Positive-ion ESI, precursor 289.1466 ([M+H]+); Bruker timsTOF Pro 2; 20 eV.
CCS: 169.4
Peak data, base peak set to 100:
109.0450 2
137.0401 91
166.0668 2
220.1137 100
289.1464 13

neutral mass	288.1386
formula	C15H17FN4O
smiles	Cc1ccc(C(=O)N2CCC(n3cncn3)CC2)cc1F
